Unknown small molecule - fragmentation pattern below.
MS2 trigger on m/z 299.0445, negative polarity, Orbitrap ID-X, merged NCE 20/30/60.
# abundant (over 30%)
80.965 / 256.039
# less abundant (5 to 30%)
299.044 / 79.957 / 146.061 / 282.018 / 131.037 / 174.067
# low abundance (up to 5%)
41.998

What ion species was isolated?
[M-H]-
Neutral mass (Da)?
300.0528
Write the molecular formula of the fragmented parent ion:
C10H11N4O5S-
Note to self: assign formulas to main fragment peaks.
282.018 C10H8N3O5S-; 256.039 C9H10N3O4S-; 146.061 C9H8NO-; 80.965 HO3S-; 79.957 O3S-
Give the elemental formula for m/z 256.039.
C9H10N3O4S-
What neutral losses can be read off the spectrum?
H3N (ammonia) to 282.018, CHNO (isocyanic acid) to 256.039
What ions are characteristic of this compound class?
79.957 = SO3 radical anion
Suggest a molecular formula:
C10H12N4O5S
How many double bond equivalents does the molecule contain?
7
Class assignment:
Organoheterocyclic compounds / Indoles and derivatives
Groups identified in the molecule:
phenol, aniline nitrogen, sulfonic acid, urea, benzene ring
Compound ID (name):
Carbazochrome sulfonic acid
Q: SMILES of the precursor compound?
CN1c2cc(O)c(N=NC(N)=O)cc2CC1S(=O)(=O)O
